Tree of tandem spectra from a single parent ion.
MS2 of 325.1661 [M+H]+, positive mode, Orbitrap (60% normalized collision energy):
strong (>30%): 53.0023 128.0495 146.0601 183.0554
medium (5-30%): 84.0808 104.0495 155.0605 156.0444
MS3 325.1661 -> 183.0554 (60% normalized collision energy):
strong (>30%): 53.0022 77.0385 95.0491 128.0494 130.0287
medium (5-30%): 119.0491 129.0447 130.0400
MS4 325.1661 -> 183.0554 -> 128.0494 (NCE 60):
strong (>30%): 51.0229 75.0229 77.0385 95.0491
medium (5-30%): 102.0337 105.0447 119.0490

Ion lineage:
C18H21N4O2+ -(C7H14N2O)-> C11H7N2O+ -(C2HNO)-> C9H6N+
So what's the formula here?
C18H20N4O2
Deduced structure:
C1C(C(=O)NC)CCCN1C(=O)c1cncnc1-c1ccccc1
